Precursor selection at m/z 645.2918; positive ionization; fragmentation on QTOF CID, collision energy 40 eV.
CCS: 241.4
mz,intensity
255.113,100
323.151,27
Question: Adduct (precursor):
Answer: [2M+H]+
Question: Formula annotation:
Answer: C18H18N4O2
Question: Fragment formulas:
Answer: 323.151 C18H19N4O2+; 255.113 C15H15N2O2+
Question: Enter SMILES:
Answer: Cc1cccc(-c2ccc(C(=O)NCCn3ccnc3)c(=O)[nH]2)c1
